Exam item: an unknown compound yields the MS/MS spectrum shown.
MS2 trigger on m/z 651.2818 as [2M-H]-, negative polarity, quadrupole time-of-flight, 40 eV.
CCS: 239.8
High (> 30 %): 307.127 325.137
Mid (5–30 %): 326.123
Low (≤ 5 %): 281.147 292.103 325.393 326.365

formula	C16H20F2N2O3
smiles	CC(C)(CC(=O)NC1CCN(c2ccc(F)cc2F)C1)C(=O)O
name	3-{[1-(2,4-difluorophenyl)pyrrolidin-3-yl]carbamoyl}-2,2-dimethylpropanoic acid
